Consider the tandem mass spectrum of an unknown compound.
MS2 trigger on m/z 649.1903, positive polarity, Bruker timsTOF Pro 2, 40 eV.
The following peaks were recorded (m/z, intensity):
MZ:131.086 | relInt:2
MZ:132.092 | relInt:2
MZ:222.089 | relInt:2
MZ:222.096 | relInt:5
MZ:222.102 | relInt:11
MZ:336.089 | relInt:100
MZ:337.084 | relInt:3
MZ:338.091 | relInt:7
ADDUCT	[2M+Na]+
NEUTRAL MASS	313.0997
PRECURSOR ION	C30H30N10NaO2S2+
FORMULA	C15H15N5OS
GROUPS	thioether; benzene ring
SMILES	c1ncn(Cc2nnc(SCc3ccc4c(c3)CCC4)o2)n1
